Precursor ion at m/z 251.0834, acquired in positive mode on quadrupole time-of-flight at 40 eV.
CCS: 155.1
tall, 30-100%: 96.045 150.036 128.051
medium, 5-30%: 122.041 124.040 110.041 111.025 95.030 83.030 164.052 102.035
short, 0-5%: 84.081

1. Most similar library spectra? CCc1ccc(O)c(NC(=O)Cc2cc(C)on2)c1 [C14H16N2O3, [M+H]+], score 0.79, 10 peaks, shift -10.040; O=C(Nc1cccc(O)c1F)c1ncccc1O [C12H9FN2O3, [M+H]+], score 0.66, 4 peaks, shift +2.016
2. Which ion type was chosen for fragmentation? [M+H]+
3. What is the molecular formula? C12H11FN2O3
4. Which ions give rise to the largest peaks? 150.036 C8H5FNO+, 128.051 C6H7FNO+, 124.040 C6H6NO2+, 122.041 C7H5FN+, 110.041 C6H5FN+
5. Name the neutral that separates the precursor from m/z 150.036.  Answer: C4H7NO2
6. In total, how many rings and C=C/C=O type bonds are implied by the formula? 8
7. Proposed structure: Cc1cc(CC(=O)Nc2cc(F)ccc2O)no1
8. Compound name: N-(5-fluoro-2-hydroxyphenyl)-2-(5-methyl-1,2-oxazol-3-yl)acetamide
